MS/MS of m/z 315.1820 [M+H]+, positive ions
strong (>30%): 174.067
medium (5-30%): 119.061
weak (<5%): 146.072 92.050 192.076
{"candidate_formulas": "C9H24ClFN8O (+0.5 ppm), C17H22N4O2 (+1.4 ppm), C13H27FO7 (+2.0 ppm), C14H23FN4O3 (-2.2 ppm), C13H28ClFN2O3 (-8.0 ppm); 28 CHNOPSFCl formulas within 10 ppm", "formula": "C17H22N4O2", "fragments": "174.067 C9H8N3O+; 146.072 C8H8N3+; 119.061 C7H7N2+", "smiles": "NCc1ccc2nc(C(=O)N3CCC(C4(O)CC4)CC3)cn2c1", "instrument": "Bruker timsTOF Pro 2", "collision_energy": "40 eV", "ccs": "176.6"}
